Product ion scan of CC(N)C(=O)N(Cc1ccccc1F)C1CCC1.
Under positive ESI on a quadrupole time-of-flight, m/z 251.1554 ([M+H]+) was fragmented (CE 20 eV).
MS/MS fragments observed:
strong (>30%): 180.119 [C11H15FN+]
medium (5-30%): 152.088 [C9H11FN+] 109.045 [C7H6F+]
weak (<5%): 251.156 [C14H20FN2O+] 138.072 [C8H9FN+] 126.072 [C7H9FN+]
